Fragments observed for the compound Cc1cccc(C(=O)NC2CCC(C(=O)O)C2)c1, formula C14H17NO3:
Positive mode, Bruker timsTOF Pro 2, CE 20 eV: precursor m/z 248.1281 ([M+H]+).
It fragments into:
mass|Abund
91.055|0.07
112.076|0.07
119.049|1.00
202.123|0.03
248.129|0.06
Collision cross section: 156.4
